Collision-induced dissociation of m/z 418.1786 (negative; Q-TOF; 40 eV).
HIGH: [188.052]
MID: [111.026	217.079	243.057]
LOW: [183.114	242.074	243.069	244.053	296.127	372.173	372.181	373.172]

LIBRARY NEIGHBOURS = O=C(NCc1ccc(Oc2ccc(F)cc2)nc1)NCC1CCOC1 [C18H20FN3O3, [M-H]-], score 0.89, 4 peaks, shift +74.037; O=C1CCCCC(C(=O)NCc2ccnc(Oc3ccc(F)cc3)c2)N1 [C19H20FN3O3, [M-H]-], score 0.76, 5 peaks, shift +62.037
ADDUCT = [M+HCOO]-
FORMULA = C20H24FN3O3
FRAGMENTS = 217.079 C12H10FN2O-, 188.052 C11H7FNO-, 111.026 C6H4FO-
RDBE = 10
SMILES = CC1(C)CC(NC(=O)NCc2ccc(Oc3ccc(F)cc3)nc2)CCO1
